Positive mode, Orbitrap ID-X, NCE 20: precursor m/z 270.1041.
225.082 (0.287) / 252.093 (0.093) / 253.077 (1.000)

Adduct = [M+H]+
Formula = C15H12FN3O
Rdbe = 11
Smiles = NC1N=C(c2ccccc2)c2cccc(F)c2NC1=O
